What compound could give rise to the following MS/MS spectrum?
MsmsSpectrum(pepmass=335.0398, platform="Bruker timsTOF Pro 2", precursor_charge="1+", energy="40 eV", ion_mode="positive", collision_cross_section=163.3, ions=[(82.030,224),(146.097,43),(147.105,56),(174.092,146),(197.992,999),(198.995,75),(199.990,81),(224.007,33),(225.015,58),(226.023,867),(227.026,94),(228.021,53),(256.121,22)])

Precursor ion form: [M+H]+
Formula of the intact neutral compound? C15H15BrN2O2
Structure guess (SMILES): Cc1cc(Br)c2c(c1)CCCN2C(=O)Cc1ccon1
Which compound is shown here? 1-(8-bromo-6-methyl-1,2,3,4-tetrahydroquinolin-1-yl)-2-(1,2-oxazol-3-yl)ethan-1-one
